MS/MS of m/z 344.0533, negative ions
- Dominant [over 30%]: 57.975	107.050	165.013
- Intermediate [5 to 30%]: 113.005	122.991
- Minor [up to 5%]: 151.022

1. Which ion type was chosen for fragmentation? [M-H]-
2. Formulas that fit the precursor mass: C16H15N3O2S2 (0.0 ppm), C14H9F2N7S (-0.7 ppm), C9H12F4N5O3P (-2.4 ppm), C12H16Cl2F3N3O (-4.9 ppm); 54 CHNOPSFCl formulas within 5 ppm
3. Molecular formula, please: C16H15N3O2S2
4. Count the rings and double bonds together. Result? 11
5. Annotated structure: Cc1ccc(OCc2nnc(NC(=O)Cc3cccs3)s2)cc1
6. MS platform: Orbitrap ID-X
7. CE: NCE 60
